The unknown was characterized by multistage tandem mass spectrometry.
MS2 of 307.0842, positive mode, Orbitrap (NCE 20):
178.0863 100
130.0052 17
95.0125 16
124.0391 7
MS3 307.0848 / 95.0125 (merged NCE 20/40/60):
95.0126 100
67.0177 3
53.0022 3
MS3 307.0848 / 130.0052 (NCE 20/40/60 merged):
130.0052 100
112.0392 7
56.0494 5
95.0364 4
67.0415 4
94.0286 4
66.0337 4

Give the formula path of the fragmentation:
C15H16ClN2O3+, minus C10H13ClN2O gives C5H3O2+
C15H16ClN2O3+, minus C10H11NO2 gives C5H5ClNO+
Q: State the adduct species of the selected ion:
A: [M+H]+
Q: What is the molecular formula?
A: C15H15ClN2O3
Q: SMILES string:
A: O=C(c1ccco1)N1CCC(Oc2ccncc2Cl)CC1
